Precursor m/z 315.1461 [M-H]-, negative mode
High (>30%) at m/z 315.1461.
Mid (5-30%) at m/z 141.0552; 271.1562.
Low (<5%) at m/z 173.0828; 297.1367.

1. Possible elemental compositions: C16H20N4O3 (-0.5 ppm), C12H24F3N2O2P (+2.0 ppm), C10H21N8O2P (+2.7 ppm), C10H26Cl2N6O (-3.6 ppm); 19 CHNOPSFCl formulas within 5 ppm
2. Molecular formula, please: C16H20N4O3
3. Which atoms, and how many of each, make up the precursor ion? C16H19N4O3-
4. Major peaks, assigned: 271.1562 C15H19N4O-; 173.0828 C9H9N4-; 141.0552 C7H9O3-
5. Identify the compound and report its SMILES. Cn1cnnc1-c1cccc(NC(=O)CC(C)(C)CC(=O)O)c1
6. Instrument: Orbitrap ID-X
7. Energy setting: NCE 20
